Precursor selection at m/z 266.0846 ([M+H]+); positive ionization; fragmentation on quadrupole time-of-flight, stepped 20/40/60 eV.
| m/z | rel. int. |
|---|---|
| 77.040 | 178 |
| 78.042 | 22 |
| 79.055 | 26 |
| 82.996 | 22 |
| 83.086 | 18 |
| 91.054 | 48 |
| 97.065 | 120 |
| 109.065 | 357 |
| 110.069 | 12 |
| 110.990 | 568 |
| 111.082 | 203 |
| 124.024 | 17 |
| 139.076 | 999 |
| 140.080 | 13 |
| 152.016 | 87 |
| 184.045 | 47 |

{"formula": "C13H15NO3S", "groups": "amide; methoxy; furan; thiophene", "smiles": "COCC(NC(=O)c1cccs1)c1ccc(C)o1"}
